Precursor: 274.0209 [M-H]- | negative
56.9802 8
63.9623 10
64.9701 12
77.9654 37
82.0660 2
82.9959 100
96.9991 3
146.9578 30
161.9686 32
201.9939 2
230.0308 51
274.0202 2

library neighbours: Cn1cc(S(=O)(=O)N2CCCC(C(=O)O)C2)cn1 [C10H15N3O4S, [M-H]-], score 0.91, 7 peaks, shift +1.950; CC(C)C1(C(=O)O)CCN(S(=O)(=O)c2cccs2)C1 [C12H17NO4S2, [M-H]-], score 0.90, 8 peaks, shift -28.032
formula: C10H13NO4S2
fragments: 230.0308 C9H12NO2S2-; 161.9686 C4H4NO2S2-; 146.9578 C4H3O2S2-; 82.9959 C4H3S-; 77.9654 NO2S-
neutral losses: CO2 (carbon dioxide) to 230.0308
smiles: O=C(O)C1CCCN(S(=O)(=O)c2cccs2)C1
instrument: Orbitrap ID-X, MSn scans merged into one pseudo-MS2
collision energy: NCE 20/30/40/60 merged
